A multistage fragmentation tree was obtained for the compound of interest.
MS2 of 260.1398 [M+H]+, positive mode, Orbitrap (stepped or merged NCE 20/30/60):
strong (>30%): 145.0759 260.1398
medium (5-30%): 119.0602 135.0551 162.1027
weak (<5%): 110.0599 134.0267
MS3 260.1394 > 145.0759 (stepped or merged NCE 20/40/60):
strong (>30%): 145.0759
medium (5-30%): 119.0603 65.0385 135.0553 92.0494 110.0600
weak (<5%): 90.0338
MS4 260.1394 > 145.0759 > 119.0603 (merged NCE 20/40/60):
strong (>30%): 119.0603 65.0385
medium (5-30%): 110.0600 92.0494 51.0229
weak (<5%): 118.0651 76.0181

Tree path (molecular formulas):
C14H18N3O2+ -(C5H9NO2)-> C9H9N2+ -(C2H2)-> C7H7N2+
{"formula": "C14H17N3O2", "smiles": "c12cccc(C)n1cc(CNC(=O)C1CCOC1)n2"}
